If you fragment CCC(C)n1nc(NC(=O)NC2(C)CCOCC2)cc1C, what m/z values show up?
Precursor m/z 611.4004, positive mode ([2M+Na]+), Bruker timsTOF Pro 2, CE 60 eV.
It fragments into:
strong (30-100%): 317.1944 | medium (5-30%): 176.1173 | weak (0-5%): 138.0883,176.1318,202.0963
Collision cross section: 260.0
